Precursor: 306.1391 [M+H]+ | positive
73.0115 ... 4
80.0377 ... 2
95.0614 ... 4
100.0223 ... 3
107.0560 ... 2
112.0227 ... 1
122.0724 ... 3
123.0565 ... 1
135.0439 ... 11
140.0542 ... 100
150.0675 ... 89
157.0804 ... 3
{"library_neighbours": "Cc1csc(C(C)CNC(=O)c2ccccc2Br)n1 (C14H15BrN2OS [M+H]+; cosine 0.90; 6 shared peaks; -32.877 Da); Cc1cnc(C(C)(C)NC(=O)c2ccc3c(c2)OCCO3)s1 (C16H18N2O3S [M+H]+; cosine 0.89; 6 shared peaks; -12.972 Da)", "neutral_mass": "305.1310", "candidate_formulas": "C10H22ClF2N3O3 (+0.2 ppm), C14H19N5OS (+2.6 ppm), C12H24N3O2PS (-2.8 ppm), C13H24ClN3OS (-3.4 ppm), C13H21ClFN3O2 (+3.9 ppm); 28 CHNOPSFCl formulas within 10 ppm", "formula": "C14H19N5OS", "precursor_ion": "C14H20N5OS+", "fragments": "150.0675 C7H8N3O+; 140.0542 C7H10NS+; 135.0439 C6H5N3O+; 100.0223 C4H6NS+; 95.0614 C5H7N2+", "smiles": "n1cc(NC(=O)NC(C)(C)c2ncc(C)s2)cnc1CC", "instrument": "Bruker timsTOF Pro 2", "collision_energy": "20/40/60 eV combined", "ccs": "174.8"}
